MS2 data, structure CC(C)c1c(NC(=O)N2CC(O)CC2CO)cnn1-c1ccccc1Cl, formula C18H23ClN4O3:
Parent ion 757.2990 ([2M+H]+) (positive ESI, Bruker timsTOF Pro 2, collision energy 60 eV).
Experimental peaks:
100.075|43 C5H10NO+
118.089|63
238.095|19
262.074|100 C13H13ClN3O+
264.077|16
CCS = 270.2
